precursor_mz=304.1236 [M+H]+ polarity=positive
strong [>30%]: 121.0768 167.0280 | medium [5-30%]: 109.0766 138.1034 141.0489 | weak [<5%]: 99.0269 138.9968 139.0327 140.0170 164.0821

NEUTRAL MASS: 303.1154
CANDIDATE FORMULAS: C14H17N5OS (+3.1 ppm), C12H19FN3O3P (+5.0 ppm), C11H13N9O2 (-9.6 ppm); 34 CHNOPSFCl formulas within 10 ppm
FORMULA: C14H17N5OS
PRECURSOR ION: C14H18N5OS+
SMILES: Cc1cnc(CCNC(=O)Nc2nc3c(s2)CCC3)nc1
NAME: 3-{4H,5H,6H-cyclopenta[d][1,3]thiazol-2-yl}-1-[2-(5-methylpyrimidin-2-yl)ethyl]urea
INSTRUMENT: Bruker timsTOF Pro 2
COLLISION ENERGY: 40 eV
CCS: 173.2
